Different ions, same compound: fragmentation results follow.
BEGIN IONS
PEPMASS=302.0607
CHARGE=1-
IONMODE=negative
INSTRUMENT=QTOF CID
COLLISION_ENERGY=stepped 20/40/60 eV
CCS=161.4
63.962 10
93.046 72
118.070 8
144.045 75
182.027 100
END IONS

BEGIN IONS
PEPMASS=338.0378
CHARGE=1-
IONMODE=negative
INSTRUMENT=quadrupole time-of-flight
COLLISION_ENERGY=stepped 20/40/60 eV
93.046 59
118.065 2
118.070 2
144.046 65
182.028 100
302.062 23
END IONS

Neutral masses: 303.0680 from 302.0607 as [M-H]-; 303.0684 from 338.0378 as [M+Cl]-.
Formula	C14H13N3O3S
Fragments	from the [M-H]- precursor, 182.027 C8H8NO2S-; 144.045 C9H6NO-; 93.046 C5H5N2-; 63.962 O2S-
Smiles	O=C(Nc1ccncc1)NC1CS(=O)(=O)c2ccccc21
